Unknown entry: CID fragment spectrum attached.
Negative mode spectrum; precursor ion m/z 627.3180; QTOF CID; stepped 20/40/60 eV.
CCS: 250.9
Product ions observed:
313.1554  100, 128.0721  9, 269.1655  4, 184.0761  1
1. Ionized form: [2M-H]-
2. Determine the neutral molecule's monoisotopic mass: 314.1630
3. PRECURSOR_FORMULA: C36H43N4O6-
4. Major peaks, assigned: 313.1554 C18H21N2O3-; 269.1655 C17H21N2O-; 128.0721 C6H10NO2-
5. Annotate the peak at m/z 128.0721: C6H10NO2-
6. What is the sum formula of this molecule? C18H22N2O3
7. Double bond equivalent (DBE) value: 9
8. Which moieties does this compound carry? carboxylic acid; amide; benzene ring; indole; piperidine
9. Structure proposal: O=C(O)C1CCN(C(=O)CCCc2c[nH]c3ccccc23)CC1
